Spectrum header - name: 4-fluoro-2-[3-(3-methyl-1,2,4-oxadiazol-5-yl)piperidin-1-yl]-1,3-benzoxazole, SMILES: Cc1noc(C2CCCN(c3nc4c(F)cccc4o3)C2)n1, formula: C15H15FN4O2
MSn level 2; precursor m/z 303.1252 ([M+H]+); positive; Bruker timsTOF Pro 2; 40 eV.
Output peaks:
67.055:113 94.066:200 138.036:77 151.039:111 151.087:352 153.046:183 154.031:659 165.046:465 179.062:120 189.047:87 191.062:999 217.078:103 219.093:385 229.078:260 245.073:212
